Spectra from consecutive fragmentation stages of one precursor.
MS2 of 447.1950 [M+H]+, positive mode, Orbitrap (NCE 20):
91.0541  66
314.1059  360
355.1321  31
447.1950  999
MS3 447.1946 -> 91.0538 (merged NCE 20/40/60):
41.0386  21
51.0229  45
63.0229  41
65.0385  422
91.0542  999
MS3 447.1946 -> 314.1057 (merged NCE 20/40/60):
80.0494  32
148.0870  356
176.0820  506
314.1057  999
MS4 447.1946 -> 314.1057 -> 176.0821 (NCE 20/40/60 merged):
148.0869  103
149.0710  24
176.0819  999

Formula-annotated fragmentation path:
C26H28ClN4O+ -(C19H21ClN4O)-> C7H7+
C26H28ClN4O+ -(C9H11N)-> C17H17ClN3O+ -(C8H7Cl)-> C9H10N3O+
Question: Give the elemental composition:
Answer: C26H27ClN4O
Question: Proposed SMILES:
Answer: Cc1nc(N2CCN(Cc3ccccc3)CC2)nc2c1C(=O)CC(c1ccc(Cl)cc1)C2
